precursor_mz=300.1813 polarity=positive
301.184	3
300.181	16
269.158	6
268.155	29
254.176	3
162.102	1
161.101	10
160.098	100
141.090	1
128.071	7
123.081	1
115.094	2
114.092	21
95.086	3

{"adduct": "[M+H]+", "candidate_formulas": "C15H25NO5 (+2.5 ppm), C10H26ClN5O3 (+5.4 ppm), C13H22FN5O2 (-5.8 ppm), C9H26N5O4P (+6.0 ppm), C8H22FN7O4 (+7.7 ppm); 16 CHNOPSFCl formulas within 10 ppm", "formula": "C15H25NO5", "fragments": "268.155 C14H22NO4+; 160.098 C7H14NO3+; 128.071 C6H10NO2+; 114.092 C6H12NO+", "neutral_losses": "CH4O (methanol) to 268.155", "rdbe": "4", "smiles": "COCC1(C(=O)O)CCCN1C(=O)CCC1CCOCC1", "instrument": "Bruker timsTOF Pro 2", "collision_energy": "20 eV", "ccs": "172.4"}
